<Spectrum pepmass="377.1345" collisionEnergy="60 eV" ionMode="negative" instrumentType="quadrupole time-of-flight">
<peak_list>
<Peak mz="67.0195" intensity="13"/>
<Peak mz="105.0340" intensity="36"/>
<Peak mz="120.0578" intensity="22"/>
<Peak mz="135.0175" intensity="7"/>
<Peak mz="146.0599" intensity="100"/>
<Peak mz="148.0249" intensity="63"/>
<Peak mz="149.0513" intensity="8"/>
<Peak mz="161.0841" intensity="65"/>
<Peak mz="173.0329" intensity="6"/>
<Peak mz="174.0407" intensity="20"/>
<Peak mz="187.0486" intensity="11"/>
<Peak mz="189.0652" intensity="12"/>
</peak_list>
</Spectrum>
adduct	[M-H]-
formula	C17H17F3N6O
smiles	Cc1nn(C)c2ncc(NC(=O)C3CCn4c(cnc4C(F)(F)F)C3)cc12
